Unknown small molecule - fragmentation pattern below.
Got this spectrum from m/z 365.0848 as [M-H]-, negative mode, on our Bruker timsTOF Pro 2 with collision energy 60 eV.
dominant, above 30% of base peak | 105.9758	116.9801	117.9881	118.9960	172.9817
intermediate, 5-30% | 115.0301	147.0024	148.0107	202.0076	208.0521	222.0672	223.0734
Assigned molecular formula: C16H19ClN4O2S
Tentative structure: CN(C)C(=O)C1CCN(C(=O)c2c[nH]nc2-c2ccc(Cl)s2)CC1
